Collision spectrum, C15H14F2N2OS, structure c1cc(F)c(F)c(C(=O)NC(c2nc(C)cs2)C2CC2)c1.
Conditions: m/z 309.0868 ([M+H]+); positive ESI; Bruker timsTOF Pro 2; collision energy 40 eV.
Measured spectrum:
111.027 23
112.022 92
118.065 31
119.073 55
137.030 623
141.015 57
150.038 618
152.053 999
